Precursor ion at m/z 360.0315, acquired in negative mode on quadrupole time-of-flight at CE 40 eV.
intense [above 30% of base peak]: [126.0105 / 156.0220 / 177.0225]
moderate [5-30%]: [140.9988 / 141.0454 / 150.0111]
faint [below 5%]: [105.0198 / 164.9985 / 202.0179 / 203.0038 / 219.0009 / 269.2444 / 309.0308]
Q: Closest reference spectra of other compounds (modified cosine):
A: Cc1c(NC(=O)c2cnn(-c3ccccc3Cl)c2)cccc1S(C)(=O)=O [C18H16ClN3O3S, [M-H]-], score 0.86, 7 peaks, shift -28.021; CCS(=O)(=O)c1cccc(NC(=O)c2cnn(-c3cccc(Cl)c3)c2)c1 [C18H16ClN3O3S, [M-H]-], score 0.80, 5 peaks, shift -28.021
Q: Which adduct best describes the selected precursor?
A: [M-H]-
Q: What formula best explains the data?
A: C17H13Cl2N3O2
Q: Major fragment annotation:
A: 309.0308 C16H8ClN3O2-; 202.0179 C10H5ClN3-; 177.0225 C9H6ClN2-; 156.0220 C7H7ClNO-; 141.0454 C9H5N2-; 126.0105 C6H5ClN-
Q: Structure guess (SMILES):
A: COc1ccc(Cl)c(NC(=O)c2cnn(-c3cccc(Cl)c3)c2)c1
